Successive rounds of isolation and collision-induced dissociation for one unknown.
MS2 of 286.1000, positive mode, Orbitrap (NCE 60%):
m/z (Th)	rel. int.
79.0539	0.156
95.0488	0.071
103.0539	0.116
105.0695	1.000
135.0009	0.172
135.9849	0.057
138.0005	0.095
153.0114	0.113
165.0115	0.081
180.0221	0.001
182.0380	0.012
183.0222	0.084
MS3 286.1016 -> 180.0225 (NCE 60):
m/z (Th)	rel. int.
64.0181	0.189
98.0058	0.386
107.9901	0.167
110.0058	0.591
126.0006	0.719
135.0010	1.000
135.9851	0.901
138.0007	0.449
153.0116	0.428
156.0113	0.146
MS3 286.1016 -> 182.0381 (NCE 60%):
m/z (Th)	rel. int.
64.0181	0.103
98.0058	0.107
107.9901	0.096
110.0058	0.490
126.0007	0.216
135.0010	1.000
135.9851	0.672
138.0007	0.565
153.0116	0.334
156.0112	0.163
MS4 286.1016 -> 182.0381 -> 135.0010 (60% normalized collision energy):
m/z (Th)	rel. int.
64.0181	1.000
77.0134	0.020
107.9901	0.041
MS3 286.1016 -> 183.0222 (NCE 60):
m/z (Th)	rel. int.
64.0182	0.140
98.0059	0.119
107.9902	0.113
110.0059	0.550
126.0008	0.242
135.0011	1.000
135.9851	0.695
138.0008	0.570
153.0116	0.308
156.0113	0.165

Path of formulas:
C15H16N3OS+ -(C8H10)-> C7H6N3OS+
C15H16N3OS+ -(C8H8)-> C7H8N3OS+ -(CH5NO)-> C6H3N2S+
What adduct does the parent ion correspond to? [M+H]+. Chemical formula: C15H15N3OS. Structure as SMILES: CC(NCc1nc(=O)c2sccc2[nH]1)c1ccccc1.
